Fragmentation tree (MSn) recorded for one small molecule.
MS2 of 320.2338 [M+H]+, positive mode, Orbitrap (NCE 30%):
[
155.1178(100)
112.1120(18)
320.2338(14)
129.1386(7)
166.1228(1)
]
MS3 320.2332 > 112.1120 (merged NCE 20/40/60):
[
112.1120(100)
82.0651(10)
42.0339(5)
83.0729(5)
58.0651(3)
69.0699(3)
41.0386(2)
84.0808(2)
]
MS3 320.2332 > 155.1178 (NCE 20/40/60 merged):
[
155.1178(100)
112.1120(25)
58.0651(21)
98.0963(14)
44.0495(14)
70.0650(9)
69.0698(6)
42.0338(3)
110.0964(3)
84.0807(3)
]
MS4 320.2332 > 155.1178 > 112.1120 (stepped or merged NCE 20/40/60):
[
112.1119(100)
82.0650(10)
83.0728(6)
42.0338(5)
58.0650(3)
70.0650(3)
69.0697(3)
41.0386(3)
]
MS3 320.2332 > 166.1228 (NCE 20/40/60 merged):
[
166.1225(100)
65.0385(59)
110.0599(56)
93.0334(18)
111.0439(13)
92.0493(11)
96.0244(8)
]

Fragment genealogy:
C18H30N3O2+ -(C11H16N2O2)-> C7H14N+
C18H30N3O2+ -(C10H15NO)-> C8H15N2O+ -(CHNO)-> C7H14N+
C18H30N3O2+ -(C8H14N2O)-> C10H16NO+
Question: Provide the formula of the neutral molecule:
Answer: C18H29N3O2
Question: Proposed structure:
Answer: CCCCOc1ccc(NC(=O)NCC2CCN(C)CC2)cc1
